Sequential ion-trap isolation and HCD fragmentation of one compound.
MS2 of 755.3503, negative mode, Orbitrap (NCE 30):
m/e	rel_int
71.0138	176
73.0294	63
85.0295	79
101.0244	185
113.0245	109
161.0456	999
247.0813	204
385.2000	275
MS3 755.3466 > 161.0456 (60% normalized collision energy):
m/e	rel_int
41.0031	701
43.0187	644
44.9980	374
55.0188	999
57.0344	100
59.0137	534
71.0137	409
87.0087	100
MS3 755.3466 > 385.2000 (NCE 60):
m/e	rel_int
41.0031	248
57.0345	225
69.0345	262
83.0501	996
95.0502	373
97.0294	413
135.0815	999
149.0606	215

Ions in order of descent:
C37H55O16- -(C31H46O11)-> C6H9O5-
C37H55O16- -(C14H26O11)-> C23H29O5-
ADDUCT	[M+HCOO]-
FORMULA	C36H54O14
CLASS	Steroids and steroid derivatives / Steroid lactones
NP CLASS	Terpenoids / Steroids
NAME	Strophanthin K
SMILES	COC1CC(OC2CCC3(C=O)C4CCC5(C)C(C6=CC(=O)OC6)CCC5(O)C4CCC3(O)C2)OC(C)C1OC1OC(CO)C(O)C(O)C1O
REPORTED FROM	Strophanthus kombe, Adonis tianschanica and 1 more
